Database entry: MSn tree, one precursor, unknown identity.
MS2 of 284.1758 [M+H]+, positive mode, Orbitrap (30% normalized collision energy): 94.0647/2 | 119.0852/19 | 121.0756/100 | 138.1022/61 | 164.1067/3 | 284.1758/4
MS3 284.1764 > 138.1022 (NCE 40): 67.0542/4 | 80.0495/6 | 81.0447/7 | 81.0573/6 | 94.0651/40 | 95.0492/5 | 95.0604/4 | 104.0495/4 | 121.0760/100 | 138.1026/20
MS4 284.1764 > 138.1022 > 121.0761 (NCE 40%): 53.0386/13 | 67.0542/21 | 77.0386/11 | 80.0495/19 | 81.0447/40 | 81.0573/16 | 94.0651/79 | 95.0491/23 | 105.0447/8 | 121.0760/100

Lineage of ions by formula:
C17H22N3O+ -(C10H10O)-> C7H12N3+ -(H3N)-> C7H9N2+
FORMULA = C17H21N3O
SMILES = CCc1cccc(CC(=O)NC2CCc3[nH]ncc3C2)c1
